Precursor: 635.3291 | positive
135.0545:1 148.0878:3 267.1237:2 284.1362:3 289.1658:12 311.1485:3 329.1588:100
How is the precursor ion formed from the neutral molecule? [2M+Na]+. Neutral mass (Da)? 306.1692. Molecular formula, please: C15H22N4O3. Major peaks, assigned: 329.1588 C15H22N4NaO3+; 289.1658 C15H21N4O2+; 148.0878 C8H10N3+. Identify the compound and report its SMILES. CNC(=O)C1(COC)CCCN1C(=O)c1cnn(C2CC2)c1. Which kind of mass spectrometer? Bruker timsTOF Pro 2. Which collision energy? 60 eV. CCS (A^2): 249.0.
